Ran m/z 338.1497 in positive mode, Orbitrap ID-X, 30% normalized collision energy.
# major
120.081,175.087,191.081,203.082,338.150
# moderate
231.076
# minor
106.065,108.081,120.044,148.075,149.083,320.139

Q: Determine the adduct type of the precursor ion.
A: [M+H]+
Q: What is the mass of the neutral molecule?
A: 337.1426
Q: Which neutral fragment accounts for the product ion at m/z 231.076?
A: C7H9N
Q: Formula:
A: C19H19N3O3
Q: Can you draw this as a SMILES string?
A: c1cc(OCC(=O)Nc2ccccc2C)cc(-c2nnc(CC)o2)c1
